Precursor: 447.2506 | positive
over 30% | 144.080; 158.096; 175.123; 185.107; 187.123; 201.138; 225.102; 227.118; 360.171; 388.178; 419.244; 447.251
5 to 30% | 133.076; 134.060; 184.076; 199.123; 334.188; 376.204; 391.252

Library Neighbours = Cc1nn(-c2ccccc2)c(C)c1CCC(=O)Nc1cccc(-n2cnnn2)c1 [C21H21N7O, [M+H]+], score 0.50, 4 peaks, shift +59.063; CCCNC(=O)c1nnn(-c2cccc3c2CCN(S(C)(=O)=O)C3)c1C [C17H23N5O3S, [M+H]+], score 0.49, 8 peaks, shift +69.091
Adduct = [M+H]+
Neutral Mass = 446.2430
Candidate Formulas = C25H30N6O2 (+0.7 ppm), C13H33F2N10O3P (-2.1 ppm), C14H33ClF2N10O2 (-2.5 ppm), C20H40ClFO7 (-3.0 ppm); 62 CHNOPSFCl formulas within 5 ppm
Formula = C25H30N6O2
Fragments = 388.178 C22H22N5O2+, 175.123 C11H15N2+, 158.096 C11H12N+, 144.080 C10H10N+, 134.060 C8H8NO+, 133.076 C8H9N2+
Smiles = Cc1cc(C(=O)NC(C)C)ccc1NC(=O)c1nnn(-c2cccc3c2CCN(C)C3)c1C
Instrument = Orbitrap ID-X
Collision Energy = 20% (normalized)
